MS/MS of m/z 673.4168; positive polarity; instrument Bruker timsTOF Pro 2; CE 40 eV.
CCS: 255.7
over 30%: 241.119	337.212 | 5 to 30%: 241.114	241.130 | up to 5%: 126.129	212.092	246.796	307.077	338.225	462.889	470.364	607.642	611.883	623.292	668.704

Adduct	[2M+H]+
Formula	C18H28N2O4
Fragments	337.212 C18H29N2O4+; 241.119 C11H17N2O4+; 212.092 C10H14NO4+
Rdbe	6
Smiles	N1(C(=O)C2CC(=O)N(C3CCCCCC3)C2)CCCCC1C(=O)O
